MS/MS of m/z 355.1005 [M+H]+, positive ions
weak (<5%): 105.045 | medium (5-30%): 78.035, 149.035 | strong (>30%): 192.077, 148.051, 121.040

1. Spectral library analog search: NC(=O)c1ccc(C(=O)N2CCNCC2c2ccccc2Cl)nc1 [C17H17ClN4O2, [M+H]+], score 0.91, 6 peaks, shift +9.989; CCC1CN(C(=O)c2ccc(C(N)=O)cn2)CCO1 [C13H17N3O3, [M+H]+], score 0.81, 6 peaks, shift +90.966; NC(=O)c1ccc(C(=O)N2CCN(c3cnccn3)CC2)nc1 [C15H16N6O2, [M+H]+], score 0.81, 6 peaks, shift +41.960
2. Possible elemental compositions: C21H14N4S (-2.0 ppm), C15H13F3N4O3 (-2.1 ppm), C8H22Cl2FN6O2P (+8.3 ppm), C12H16F6O5 (+8.6 ppm); 118 CHNOPSFCl formulas within 10 ppm
3. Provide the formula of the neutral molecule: C15H13F3N4O3
4. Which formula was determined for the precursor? C15H14F3N4O3+
5. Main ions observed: 192.077 C9H10N3O2+; 148.051 C7H6N3O+; 105.045 C6H5N2+
6. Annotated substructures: amide, pyridine, trifluoromethyl
7. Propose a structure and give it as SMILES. NC(=O)c1ccc(C(=O)NCCOc2ccc(C(F)(F)F)cn2)nc1
8. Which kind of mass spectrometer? Bruker timsTOF Pro 2
9. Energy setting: 20/40/60 eV combined
10. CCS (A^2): 180.7
